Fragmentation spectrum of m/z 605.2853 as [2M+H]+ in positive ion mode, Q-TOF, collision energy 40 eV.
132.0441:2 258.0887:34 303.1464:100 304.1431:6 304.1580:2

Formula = C15H18N4O3
Precursor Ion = C30H37N8O6+
Smiles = c1cc(CN(C)C)ccc1-c1noc(C2CCOC(=O)N2)n1
